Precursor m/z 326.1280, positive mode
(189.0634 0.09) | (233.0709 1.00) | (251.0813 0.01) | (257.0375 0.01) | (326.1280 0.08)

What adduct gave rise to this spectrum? [M+H]+
neutral_monoisotopic_mass: 325.1215
Write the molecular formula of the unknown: C21H15N3O
MS2 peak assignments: 233.0709 C15H9N2O+
Groups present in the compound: amide, nitrile, benzene ring
SMILES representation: N#Cc1ccc(C=Nc2ccccc2C(=O)Nc2ccccc2)cc1
Putative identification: 2-[(4-cyanobenzylidene)amino]-N-phenylbenzamide
MS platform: Orbitrap ID-X
Which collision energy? NCE 20%
